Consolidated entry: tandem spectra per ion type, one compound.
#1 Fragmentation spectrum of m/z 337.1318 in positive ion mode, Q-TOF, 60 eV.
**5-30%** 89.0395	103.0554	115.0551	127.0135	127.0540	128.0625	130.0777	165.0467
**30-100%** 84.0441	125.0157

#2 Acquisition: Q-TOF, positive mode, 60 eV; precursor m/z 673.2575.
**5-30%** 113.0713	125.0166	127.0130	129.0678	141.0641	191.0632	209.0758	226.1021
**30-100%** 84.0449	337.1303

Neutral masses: 336.1245 from 337.1318 as [M+H]+, 336.1251 from 673.2575 as [2M+H]+.
Molecular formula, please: C17H21ClN2O3
Product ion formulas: from the [2M+H]+ precursor, 191.0632 C12H12Cl+, 129.0678 C5H9N2O2+, 125.0166 C7H6Cl+, 113.0713 C5H9N2O+, 84.0449 C4H6NO+
Top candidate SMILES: O=C1CCC(C(=O)NCC2(c3ccccc3Cl)CCOCC2)N1
